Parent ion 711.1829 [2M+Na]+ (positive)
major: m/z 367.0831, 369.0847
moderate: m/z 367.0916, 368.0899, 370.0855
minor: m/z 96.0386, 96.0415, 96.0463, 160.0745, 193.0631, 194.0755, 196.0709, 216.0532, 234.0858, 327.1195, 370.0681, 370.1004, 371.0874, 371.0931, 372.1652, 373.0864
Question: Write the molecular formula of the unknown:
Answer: C15H21ClN2O3S
Question: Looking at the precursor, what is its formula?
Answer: C30H42Cl2N4NaO6S2+
Question: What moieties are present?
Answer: amide, sulfone, aniline nitrogen, benzene ring, piperidine, aryl chloride
Question: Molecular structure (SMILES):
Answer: CC(C(=O)NC1CCCN(c2ccccc2Cl)C1)S(C)(=O)=O
Question: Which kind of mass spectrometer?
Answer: Bruker timsTOF Pro 2
Question: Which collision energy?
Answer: 60 eV
Question: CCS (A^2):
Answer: 270.9
